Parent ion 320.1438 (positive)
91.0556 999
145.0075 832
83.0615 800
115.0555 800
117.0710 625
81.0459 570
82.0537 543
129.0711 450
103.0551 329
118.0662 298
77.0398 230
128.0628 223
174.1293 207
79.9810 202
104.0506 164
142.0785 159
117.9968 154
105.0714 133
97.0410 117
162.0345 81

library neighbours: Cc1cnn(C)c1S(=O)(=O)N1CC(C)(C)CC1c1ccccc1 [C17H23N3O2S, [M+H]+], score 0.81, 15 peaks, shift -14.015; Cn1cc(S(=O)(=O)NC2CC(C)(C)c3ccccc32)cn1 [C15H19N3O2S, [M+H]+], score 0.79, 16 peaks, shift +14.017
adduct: [M+H]+
formula: C16H21N3O2S
fragments: 145.0075 C4H5N2O2S+, 91.0556 C7H7+, 83.0615 C4H7N2+
rdbe: 8
smiles: Cn1cc(S(=O)(=O)N2CC(C)(C)CC2c2ccccc2)cn1
name: 4-[(4,4-dimethyl-2-phenylpyrrolidin-1-yl)sulfonyl]-1-methyl-1H-pyrazole
instrument: Bruker timsTOF Pro 2
collision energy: 60 eV
ccs: 254.0
